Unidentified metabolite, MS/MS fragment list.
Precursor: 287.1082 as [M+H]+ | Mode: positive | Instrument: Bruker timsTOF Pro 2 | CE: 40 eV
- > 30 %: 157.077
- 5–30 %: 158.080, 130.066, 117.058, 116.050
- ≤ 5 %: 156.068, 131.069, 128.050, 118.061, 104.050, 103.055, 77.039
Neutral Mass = 286.1001
Precursor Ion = C13H15N6S+
Fragments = 157.077 C10H9N2+, 156.068 C10H8N2+, 77.039 C6H5+
Diagnostic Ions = 77.039 = phenyl
Formula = C13H14N6S
Rdbe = 10
Groups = aniline nitrogen; thioether; benzene ring; pyrazole
Smiles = Cn1c(N)nnc1SCc1ccn(-c2ccccc2)n1
